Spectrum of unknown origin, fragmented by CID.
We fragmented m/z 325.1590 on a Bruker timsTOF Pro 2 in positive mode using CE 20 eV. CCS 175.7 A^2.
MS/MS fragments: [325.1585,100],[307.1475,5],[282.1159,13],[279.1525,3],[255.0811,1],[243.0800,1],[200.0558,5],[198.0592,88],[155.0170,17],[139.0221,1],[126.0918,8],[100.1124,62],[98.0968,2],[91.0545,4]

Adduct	[M+H]+
Neutral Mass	324.1508
Precursor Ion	C16H25N2O3S+
Formula	C16H24N2O3S
Smiles	Cc1cccc(S(=O)(=O)NC(C)C(=O)N2CCCCC2C)c1
Name	3-methyl-N-[1-(2-methylpiperidin-1-yl)-1-oxopropan-2-yl]benzene-1-sulfonamide
